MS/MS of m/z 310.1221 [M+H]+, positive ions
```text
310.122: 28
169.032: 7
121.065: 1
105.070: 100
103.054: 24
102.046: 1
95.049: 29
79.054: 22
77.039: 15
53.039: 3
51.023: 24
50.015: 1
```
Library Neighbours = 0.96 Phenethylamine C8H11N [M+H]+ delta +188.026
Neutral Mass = 309.1147
Candidate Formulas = C14H19N3O3S (+0.4 ppm), C15H12FN7 (+3.2 ppm), C11H20FN3O4S (-3.3 ppm), C9H14F3N7O2 (-4.2 ppm), C12H24NO4PS (-5.0 ppm); 19 CHNOPSFCl formulas within 5 ppm
Formula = C14H19N3O3S
Diagnostic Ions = 77.039 = phenyl
Groups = sulfonamide, benzene ring
Smiles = CCc1ccccc1S(=O)(=O)Nc1nnc(C(C)(C)C)o1
Instrument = Orbitrap ID-X, MSn scans merged into one pseudo-MS2
Collision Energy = merged NCE 20/30/40/60
